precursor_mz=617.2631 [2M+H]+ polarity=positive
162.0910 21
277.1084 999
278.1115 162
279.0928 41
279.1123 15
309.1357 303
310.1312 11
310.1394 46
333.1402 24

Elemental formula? C17H16N4O2
Annotate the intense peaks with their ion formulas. 309.1357 C17H17N4O2+, 277.1084 C16H13N4O+
Anyone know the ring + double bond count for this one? 12
functional_groups: amide, methoxy, benzene ring
Structure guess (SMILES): O=C(Nc1cccc(-c2nnc[nH]2)c1)c1cccc(COC)c1
What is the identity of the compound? 3-(methoxymethyl)-N-[3-(4H-1,2,4-triazol-3-yl)phenyl]benzamide
Instrument: Bruker timsTOF Pro 2
Which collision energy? 40 eV
Collision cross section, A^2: 241.2
